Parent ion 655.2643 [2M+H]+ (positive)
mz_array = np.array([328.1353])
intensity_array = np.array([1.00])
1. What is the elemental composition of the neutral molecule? C16H19F2NO4
2. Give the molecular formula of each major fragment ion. 328.1353 C16H20F2NO4+
3. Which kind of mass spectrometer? Bruker timsTOF Pro 2
4. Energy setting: 20 eV
5. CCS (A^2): 242.1
